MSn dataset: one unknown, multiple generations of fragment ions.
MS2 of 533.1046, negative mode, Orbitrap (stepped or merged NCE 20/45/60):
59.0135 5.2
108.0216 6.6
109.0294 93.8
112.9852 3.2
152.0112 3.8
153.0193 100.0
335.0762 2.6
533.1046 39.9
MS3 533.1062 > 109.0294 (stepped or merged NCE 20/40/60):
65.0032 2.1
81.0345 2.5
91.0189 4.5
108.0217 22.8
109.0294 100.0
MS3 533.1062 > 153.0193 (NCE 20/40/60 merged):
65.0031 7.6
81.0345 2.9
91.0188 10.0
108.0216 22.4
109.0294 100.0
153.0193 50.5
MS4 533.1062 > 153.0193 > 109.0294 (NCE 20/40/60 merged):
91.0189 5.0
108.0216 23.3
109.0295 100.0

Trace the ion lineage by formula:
C22H26ClO13- -(C16H21ClO11)-> C6H5O2-
C22H26ClO13- -(C15H21ClO9)-> C7H5O4- -(CO2)-> C6H5O2-
- How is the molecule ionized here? [M-H]-
- Formula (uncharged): C22H27ClO13
- Candidate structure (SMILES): O=C(OC1C2CC3OCC(O)(C1Cl)C2C(OC1OC(CO)C(O)C(O)C1O)O3)c1ccc(O)c(O)c1
